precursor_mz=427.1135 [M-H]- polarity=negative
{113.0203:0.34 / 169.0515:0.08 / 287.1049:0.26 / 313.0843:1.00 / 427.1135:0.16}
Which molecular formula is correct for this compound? C23H14F2N6O
Annotated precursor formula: C23H13F2N6O-
Report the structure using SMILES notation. O=C(Nc1cccc(-c2ccc3nnc(-c4ccncc4)n3n2)c1)c1c(F)cccc1F
MS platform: Orbitrap ID-X
Collision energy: NCE 20%
